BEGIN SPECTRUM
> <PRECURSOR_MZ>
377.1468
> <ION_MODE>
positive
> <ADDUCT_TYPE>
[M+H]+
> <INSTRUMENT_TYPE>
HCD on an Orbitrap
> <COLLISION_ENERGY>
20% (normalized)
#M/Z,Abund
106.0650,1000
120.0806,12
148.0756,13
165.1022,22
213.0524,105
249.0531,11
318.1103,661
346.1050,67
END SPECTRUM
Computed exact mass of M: 376.1399
Ion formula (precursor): C20H20F3N2O2+
Can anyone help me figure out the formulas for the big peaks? 346.1050 C19H15F3NO2+; 318.1103 C18H15F3NO+; 213.0524 C11H8F3O+; 106.0650 C7H8N+
Formula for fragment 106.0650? C7H8N+
Observed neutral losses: CH5N (methylamine) to 346.1050
Which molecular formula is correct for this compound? C20H19F3N2O2
Compute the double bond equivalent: 11
Groups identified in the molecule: amide; benzene ring; trifluoromethyl
Annotated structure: CNC(=O)C(NC(=O)C1CC1c1ccc(C(F)(F)F)cc1)c1ccccc1
